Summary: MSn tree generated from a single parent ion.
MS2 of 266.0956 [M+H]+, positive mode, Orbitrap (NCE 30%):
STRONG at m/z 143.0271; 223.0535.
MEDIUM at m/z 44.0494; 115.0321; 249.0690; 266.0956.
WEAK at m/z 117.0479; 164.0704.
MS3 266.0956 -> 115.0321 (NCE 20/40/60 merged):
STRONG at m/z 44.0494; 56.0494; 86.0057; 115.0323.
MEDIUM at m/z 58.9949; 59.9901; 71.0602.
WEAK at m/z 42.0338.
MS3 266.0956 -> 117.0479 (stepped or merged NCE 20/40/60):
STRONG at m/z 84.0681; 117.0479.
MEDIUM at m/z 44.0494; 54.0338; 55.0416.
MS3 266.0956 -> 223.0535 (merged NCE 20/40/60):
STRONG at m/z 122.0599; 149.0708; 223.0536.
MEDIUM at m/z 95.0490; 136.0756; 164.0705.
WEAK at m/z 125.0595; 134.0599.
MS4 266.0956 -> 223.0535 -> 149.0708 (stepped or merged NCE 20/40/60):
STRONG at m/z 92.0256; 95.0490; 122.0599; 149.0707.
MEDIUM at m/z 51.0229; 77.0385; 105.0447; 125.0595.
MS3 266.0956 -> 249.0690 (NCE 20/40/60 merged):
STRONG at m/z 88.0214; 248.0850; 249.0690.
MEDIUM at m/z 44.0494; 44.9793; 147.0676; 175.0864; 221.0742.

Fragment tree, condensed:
C12H16N3O2S+ -(C8H9NO2)-> C4H7N2S+
C12H16N3O2S+ -(C8H7NO2)-> C4H9N2S+
C12H16N3O2S+ -(C2H5N)-> C10H11N2O2S+
C12H16N3O2S+ -(H3N)-> C12H13N2O2S+
1. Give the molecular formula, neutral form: C12H15N3O2S
2. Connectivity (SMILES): COc1ccc(NC(=O)CSC2=NCCN2)cc1
